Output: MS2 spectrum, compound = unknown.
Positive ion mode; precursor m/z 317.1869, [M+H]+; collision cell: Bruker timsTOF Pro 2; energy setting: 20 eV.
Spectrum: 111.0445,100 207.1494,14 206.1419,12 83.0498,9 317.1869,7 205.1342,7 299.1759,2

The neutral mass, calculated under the [M+H]+ assumption, is 317.1869 - 1.0073 = 316.1796 Da.
Formula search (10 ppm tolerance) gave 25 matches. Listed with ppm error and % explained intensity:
C15H25FN2O4 -0.7 ppm, 87%
C18H24N2O3 +2.9 ppm, 93%
C12H25N6O2P +6.2 ppm, 93%
C11H21FN8O2 +7.8 ppm, 92%
Tie-break: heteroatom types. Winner C18H24N2O3 (+2.9 ppm, RDBE 8); runner-up C12H25N6O2P needs more element kinds.
Fragment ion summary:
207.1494 C12H19N2O+, loss of C6H6O2
206.1419 C12H18N2O+, loss of C6H7O2
205.1342 C12H17N2O+, loss of C6H8O2
111.0445 C6H7O2+, loss of C12H18N2O
83.0498 C5H7O+, loss of C13H18N2O2
Thus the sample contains {5-[({2-[4-(hydroxymethyl)piperidin-1-yl]phenyl}amino)methyl]furan-2-yl}methanol (C18H24N2O3), drawn as C1CC(CO)CCN1c1ccccc1NCc1ccc(CO)o1.
